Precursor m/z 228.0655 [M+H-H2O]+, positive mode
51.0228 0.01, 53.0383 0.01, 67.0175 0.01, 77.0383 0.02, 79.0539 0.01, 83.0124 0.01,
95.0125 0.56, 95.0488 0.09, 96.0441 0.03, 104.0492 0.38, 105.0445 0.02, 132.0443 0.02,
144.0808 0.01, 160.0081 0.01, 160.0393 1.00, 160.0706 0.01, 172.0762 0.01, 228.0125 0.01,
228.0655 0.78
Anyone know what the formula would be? C13H11NO4. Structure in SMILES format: c1(C(=O)O)cccc(C)c1NC(=O)c1ccco1. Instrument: Orbitrap ID-X. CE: stepped or merged NCE 20/30/60.
